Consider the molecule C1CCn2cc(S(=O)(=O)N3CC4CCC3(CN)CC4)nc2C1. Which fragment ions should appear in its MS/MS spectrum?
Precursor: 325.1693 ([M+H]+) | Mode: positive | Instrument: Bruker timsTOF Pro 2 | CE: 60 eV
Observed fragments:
77.039:19[C6H5+] 79.055:33[C6H7+] 80.050:6[C5H6N+] 82.065:100[C5H8N+] 91.055:36[C7H7+] 94.066:14[C6H8N+] 105.070:10[C8H9+] 106.053:7[C6H6N2+] 107.086:11[C8H11+] 109.077:38[C6H9N2+] 121.077:54[C7H9N2+] 124.113:7[C8H14N+] 137.072:50 141.049:20[C6H9N2S+] 169.043:6[C7H9N2OS+] 185.039:54
CCS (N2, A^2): 174.1
